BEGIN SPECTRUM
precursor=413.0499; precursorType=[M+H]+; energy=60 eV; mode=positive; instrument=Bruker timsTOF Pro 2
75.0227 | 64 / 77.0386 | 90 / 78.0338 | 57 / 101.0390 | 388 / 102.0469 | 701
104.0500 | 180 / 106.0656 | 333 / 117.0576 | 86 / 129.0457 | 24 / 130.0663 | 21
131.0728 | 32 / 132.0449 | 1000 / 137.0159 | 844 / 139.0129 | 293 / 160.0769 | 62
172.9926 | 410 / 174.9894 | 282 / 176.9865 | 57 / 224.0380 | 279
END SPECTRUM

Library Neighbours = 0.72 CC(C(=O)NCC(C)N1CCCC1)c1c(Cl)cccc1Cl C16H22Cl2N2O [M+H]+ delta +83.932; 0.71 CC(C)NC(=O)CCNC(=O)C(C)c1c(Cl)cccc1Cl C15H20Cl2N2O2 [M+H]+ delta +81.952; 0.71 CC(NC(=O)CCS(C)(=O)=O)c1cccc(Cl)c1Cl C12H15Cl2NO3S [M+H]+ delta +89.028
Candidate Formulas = C21H13FO6S (+2.3 ppm), C18H18Cl2N2O3S (+2.7 ppm), C11H19Cl2FN2O9 (-6.2 ppm), C17H15ClFN2O5P (+8.5 ppm); 285 CHNOPSFCl formulas within 10 ppm
Formula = C18H18Cl2N2O3S
Rdbe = 10
Smiles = c1cc(C(=O)NCCc2ccc(Cl)cc2Cl)ccc1N1CCCS1(=O)=O
Name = N-[2-(2,4-dichlorophenyl)ethyl]-4-(1,1-dioxo-1lambda6,2-thiazolidin-2-yl)benzamide
